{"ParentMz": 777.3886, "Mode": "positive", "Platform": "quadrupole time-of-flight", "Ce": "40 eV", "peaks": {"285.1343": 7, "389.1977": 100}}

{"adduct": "[2M+H]+", "formula": "C23H24N4O2", "smiles": "CC(c1ccccc1)N1CC(C(=O)Nc2cccc(-c3nccn3C)c2)CC1=O"}
